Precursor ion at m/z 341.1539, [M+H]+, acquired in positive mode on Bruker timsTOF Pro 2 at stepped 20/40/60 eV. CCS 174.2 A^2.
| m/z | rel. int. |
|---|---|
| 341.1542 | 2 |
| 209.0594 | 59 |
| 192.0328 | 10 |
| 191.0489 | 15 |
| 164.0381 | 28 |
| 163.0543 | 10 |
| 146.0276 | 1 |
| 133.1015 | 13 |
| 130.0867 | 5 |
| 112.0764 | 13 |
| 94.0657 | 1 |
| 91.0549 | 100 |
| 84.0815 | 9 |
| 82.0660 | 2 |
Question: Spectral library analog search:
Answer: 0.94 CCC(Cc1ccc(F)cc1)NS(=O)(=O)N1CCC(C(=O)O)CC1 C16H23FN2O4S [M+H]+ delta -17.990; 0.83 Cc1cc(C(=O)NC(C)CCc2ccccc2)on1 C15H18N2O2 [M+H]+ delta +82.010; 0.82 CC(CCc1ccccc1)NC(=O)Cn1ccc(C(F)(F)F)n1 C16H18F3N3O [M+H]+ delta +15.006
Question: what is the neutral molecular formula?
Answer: C16H24N2O4S
Question: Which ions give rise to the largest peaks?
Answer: 164.0381 C5H10NO3S+; 133.1015 C10H13+; 91.0549 C7H7+
Question: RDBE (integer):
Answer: 6
Question: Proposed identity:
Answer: 1-[(1-phenylbutyl)sulfamoyl]piperidine-4-carboxylic acid
Question: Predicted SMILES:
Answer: CCCC(NS(=O)(=O)N1CCC(C(=O)O)CC1)c1ccccc1
